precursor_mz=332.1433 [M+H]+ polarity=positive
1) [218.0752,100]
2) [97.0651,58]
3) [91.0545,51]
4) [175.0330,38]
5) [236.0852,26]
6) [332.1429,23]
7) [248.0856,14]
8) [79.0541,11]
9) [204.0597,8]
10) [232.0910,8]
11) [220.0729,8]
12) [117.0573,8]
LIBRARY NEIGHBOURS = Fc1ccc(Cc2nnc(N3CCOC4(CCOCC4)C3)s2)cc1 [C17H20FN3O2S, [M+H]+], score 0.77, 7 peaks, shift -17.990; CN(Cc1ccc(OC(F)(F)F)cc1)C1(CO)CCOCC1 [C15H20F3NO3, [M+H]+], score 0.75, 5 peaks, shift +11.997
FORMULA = C17H21N3O2S
FRAGMENTS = 236.0852 C11H14N3OS+, 218.0752 C11H12N3S+, 175.0330 C9H7N2S+, 97.0651 C6H9O+, 91.0545 C7H7+
SMILES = c1ccc(Cc2nnc(N3CCOC(C4CCCO4)C3)s2)cc1
INSTRUMENT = Bruker timsTOF Pro 2
COLLISION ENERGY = 40 eV
CCS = 176.5
